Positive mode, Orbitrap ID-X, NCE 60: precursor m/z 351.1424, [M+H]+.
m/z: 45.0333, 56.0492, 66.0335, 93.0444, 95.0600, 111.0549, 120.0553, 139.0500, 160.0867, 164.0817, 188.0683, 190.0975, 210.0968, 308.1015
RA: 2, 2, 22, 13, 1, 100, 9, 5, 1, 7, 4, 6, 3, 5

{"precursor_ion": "C17H18F3N4O+", "formula": "C17H17F3N4O", "groups": "amide, aniline nitrogen, benzene ring, piperazine, trifluoromethyl", "smiles": "Cc1cncc(C(=O)N2CCN(c3cccc(C(F)(F)F)c3)CC2)n1"}
